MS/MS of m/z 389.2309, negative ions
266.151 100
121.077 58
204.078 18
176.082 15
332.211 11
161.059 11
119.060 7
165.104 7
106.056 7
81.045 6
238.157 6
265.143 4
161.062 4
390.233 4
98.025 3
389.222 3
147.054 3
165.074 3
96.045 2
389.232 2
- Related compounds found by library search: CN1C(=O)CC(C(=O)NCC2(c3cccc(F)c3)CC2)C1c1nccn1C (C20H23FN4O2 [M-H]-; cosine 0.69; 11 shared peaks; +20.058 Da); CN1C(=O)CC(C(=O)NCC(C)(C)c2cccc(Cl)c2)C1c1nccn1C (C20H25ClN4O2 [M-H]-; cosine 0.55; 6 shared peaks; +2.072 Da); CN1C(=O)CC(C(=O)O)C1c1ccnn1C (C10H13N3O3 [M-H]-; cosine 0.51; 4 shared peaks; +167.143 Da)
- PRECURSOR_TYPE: [M-H]-
- What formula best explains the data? C19H30N6O3
- Identify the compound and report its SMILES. c1cnn(C)c1C1C(C(=O)NC2CCN(CC(=O)N(C)C)CC2)CC(=O)N1C
- Instrument: Bruker timsTOF Pro 2
- Collision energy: 40 eV
- CCS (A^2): 204.5
